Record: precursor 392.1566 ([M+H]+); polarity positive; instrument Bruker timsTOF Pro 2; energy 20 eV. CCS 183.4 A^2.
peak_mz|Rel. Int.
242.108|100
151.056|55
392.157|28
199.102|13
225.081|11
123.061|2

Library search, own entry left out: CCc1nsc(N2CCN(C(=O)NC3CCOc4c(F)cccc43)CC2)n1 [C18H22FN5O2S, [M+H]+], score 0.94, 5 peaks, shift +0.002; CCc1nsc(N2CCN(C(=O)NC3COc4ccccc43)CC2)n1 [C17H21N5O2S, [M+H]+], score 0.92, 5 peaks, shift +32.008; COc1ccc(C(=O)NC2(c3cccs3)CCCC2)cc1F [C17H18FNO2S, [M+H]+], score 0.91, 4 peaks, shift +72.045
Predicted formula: C18H22FN5O2S
Assign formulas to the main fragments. 151.056 C9H8FO+
2D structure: Cc1nsc(N2CCCN(C(=O)NC3CCOc4c(F)cccc43)CC2)n1
